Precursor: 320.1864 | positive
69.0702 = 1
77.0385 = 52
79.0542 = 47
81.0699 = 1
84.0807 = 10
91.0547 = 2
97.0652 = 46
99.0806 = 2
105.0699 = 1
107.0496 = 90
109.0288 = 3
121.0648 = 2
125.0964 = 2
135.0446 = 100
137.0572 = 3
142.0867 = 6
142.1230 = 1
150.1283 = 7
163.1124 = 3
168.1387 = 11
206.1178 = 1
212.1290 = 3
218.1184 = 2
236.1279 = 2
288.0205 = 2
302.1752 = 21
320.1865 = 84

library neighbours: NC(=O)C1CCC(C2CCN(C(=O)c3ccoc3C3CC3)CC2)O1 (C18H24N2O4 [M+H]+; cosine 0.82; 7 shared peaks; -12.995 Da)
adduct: [M+H]+
formula: C18H25NO4
fragments: 135.0446 C8H7O2+; 107.0496 C7H7O+; 97.0652 C6H9O+; 79.0542 C6H7+; 77.0385 C6H5+
smiles: CC1(C)CN(C(=O)c2ccoc2C2CC2)CC2(CCCOC2)O1
instrument: Bruker timsTOF Pro 2
collision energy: 20/40/60 eV combined
ccs: 172.9
